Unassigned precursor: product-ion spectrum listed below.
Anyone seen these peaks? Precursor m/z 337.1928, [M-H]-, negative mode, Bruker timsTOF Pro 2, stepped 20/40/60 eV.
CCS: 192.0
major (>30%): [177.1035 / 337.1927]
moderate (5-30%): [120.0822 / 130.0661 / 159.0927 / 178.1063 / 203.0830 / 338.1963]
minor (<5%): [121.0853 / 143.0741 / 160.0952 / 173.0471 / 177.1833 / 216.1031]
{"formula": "C21H26N2O2", "groups": "amide, benzene ring", "smiles": "CCCC(C(=O)NCC(=O)Nc1c(C)cccc1C)c1ccccc1"}
